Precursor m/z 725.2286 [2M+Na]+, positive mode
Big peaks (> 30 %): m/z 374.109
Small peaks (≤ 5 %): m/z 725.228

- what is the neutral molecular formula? C17H16F3N3O2
- Product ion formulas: 374.109 C17H16F3N3NaO2+
- Instrument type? Bruker timsTOF Pro 2
- CE: stepped 20/40/60 eV
- CCS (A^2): 259.1
